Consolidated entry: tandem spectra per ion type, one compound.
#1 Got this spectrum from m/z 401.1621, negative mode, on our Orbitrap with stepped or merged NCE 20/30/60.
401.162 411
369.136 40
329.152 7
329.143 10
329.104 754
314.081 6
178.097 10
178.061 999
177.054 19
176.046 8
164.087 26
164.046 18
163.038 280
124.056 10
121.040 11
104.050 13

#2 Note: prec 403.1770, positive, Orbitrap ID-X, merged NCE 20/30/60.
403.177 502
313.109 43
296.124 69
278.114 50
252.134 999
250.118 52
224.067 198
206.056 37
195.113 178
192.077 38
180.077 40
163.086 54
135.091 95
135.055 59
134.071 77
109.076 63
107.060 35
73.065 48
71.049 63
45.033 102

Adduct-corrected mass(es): 402.1694 from 401.1621 as [M-H]-, 402.1697 from 403.1770 as [M+H]+.
1. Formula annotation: C20H23FN4O4
2. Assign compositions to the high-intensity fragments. from the [M-H]- precursor, 369.136 C19H18FN4O3-, 178.061 C8H8N3O2-
3. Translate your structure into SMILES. COCCCn1c(C(=O)Nc2ccc(C)c(F)c2)cc2c(=O)n(C)c(=O)n(C)c21
